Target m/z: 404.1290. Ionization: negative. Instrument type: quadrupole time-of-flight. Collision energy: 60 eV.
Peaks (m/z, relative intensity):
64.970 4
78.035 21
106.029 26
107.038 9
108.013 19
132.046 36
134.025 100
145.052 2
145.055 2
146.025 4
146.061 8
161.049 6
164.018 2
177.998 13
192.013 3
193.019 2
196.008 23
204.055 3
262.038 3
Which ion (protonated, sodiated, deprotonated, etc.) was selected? [M-H]-
Give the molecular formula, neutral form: C19H23N3O5S
Functional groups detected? amide; methoxy; sulfonamide; benzene ring
Top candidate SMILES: N(C(=O)CN(C)C(=O)c1cccc(S(=O)(=O)N(C)C)c1)c1ccc(OC)cc1
Name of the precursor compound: 2-{1-[3-(dimethylsulfamoyl)phenyl]-N-methylformamido}-N-(4-methoxyphenyl)acetamide
